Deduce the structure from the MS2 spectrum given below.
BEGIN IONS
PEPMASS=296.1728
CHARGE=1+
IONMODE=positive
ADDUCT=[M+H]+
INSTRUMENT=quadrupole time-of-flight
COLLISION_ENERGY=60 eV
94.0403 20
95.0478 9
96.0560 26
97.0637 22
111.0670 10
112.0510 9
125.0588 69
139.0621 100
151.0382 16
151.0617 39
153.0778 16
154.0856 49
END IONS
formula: C13H21N5O3
smiles: COc1ncnc(N(C)C)c1NC(=O)NC1(C)CCOC1
